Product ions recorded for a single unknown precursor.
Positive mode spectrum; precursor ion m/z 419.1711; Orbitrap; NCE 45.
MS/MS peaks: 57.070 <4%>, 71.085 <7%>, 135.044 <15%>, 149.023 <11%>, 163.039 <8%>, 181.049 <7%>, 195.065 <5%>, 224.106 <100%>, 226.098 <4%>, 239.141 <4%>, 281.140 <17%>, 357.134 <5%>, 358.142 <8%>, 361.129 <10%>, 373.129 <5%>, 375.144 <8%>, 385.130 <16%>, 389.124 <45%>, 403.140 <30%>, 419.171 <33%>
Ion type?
[M+H]+
Which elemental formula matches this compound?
C23H22N4O4
Structure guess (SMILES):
COc1cc(C(=O)Nc2ccc(-c3cn4ccc(C)nc4n3)cc2)cc(OC)c1OC
